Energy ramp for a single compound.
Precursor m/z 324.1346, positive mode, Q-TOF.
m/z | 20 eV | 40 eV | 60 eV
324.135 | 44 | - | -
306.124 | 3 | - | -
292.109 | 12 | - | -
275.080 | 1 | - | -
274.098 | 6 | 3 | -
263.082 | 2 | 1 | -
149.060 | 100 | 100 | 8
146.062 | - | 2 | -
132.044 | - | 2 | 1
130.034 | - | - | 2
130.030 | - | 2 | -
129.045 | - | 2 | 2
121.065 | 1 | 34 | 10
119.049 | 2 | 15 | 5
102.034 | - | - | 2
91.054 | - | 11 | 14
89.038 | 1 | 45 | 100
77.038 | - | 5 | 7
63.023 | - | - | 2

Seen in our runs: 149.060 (C9H9O2+) tops the low-energy scan, 89.038 (C7H5+) tops the high-energy scan.
ADDUCT	[M+H]+
FORMULA	C18H17N3O3
SMILES	COCc1cccc(C(=O)NCc2nc3ccccc3c(=O)[nH]2)c1
NAME	3-(methoxymethyl)-N-[(4-oxo-3,4-dihydroquinazolin-2-yl)methyl]benzamide
